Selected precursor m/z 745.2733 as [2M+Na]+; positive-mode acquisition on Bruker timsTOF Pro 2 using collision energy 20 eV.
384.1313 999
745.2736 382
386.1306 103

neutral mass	361.1418
formula	C16H20ClN7O
